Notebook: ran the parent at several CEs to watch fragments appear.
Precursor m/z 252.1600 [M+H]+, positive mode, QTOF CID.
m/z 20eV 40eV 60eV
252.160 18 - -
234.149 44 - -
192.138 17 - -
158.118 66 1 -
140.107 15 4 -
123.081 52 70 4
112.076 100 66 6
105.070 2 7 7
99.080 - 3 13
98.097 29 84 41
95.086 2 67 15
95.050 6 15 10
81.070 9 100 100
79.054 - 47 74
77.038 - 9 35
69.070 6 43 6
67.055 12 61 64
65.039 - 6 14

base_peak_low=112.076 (C6H10NO+); base_peak_high=81.070 (C6H9+)
1. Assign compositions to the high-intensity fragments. 234.149 C14H20NO2+, 192.138 C12H18NO+, 158.118 C8H16NO2+, 140.107 C8H14NO+, 123.081 C8H11O+, 112.076 C6H10NO+, 98.097 C6H12N+, 95.086 C7H11+
2. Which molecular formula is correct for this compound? C14H21NO3
3. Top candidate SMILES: O=C(O)CC1(NC(=O)C2CC=CC2)CCCCC1
